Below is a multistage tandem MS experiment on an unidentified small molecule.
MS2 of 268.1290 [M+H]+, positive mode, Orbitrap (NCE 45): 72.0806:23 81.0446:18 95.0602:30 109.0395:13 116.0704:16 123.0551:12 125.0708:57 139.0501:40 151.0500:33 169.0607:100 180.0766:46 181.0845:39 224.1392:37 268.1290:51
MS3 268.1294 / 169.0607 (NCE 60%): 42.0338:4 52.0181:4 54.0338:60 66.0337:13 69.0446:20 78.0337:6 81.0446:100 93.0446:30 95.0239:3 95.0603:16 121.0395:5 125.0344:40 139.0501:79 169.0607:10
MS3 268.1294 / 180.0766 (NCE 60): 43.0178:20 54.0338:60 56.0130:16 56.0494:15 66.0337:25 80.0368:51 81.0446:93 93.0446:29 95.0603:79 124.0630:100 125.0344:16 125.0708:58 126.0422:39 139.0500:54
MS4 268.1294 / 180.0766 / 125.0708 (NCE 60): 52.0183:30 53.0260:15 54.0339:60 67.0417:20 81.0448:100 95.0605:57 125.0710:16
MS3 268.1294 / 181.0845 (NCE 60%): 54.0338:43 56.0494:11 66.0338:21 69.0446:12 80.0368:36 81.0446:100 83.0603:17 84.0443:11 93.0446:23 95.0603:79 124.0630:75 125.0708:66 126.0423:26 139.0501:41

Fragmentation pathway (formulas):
C12H18N3O4+, minus C4H8O2 gives C8H10N3O2+, minus C2HNO gives C6H9N2O+
C12H18N3O4+, minus C4H7O2 gives C8H11N3O2+
1. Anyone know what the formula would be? C12H17N3O4
2. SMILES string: C(=O)(c1cnc2n1CCOC2)N(CCC)CC(=O)O
